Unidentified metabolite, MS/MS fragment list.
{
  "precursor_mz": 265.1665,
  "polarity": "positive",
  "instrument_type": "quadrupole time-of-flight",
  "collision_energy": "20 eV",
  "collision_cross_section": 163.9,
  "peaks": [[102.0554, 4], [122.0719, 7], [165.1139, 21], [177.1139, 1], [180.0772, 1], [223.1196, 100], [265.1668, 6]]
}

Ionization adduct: [M+H]+. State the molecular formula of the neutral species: C13H20N4O2. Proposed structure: CC(C)OCC(=O)N1CCN(c2ncccn2)CC1.
